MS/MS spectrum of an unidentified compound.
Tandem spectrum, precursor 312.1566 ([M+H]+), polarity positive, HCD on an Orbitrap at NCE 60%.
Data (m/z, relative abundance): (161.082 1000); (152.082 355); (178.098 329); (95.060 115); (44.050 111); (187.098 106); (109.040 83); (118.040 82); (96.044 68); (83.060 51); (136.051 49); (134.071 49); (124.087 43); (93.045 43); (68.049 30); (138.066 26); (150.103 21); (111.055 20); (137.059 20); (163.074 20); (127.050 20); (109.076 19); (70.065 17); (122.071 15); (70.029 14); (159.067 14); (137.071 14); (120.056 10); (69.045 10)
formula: C15H17N7O
groups: methoxy, piperazine, pyrimidine
smiles: COc1ccnc(N2CCN(c3ncnc4[nH]ccc34)CC2)n1
